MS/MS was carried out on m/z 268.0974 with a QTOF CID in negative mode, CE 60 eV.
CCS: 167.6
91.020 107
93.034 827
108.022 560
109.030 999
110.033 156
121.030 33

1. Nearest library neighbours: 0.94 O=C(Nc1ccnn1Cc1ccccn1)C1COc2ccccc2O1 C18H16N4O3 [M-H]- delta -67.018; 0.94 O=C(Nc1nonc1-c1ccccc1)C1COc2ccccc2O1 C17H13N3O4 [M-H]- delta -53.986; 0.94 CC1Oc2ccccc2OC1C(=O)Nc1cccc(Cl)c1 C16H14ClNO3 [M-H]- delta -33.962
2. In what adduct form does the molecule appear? [M-H]-
3. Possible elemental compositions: C16H15NO3 (-1.9 ppm), C11H18F3NOS (-5.4 ppm), C10H20ClNO5 (+6.2 ppm), C14H14F3NO (+7.2 ppm); 22 CHNOPSFCl formulas within 10 ppm
4. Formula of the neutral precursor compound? C16H15NO3
5. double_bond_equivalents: 10
6. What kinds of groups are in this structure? amide, benzene ring
7. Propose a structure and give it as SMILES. c1c(C)cccc1NC(=O)C1COc2ccccc2O1
